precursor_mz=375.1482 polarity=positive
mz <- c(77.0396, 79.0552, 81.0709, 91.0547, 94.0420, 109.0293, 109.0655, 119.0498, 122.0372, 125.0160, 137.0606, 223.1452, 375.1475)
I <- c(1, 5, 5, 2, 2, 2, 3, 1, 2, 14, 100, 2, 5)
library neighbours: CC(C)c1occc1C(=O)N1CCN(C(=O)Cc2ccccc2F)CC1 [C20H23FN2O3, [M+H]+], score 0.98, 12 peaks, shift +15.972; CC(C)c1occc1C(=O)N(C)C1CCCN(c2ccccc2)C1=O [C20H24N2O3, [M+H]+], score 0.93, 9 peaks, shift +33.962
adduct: [M+H]+
neutral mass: 374.1397
formula: C20H23ClN2O3
diagnostic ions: 125.0160 = chlorobenzyl, 91.0547 = benzyl/tropylium
smiles: CC(C)c1occc1C(=O)N1CCN(C(=O)Cc2ccccc2Cl)CC1
instrument: Bruker timsTOF Pro 2
collision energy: 20/40/60 eV combined
ccs: 188.9
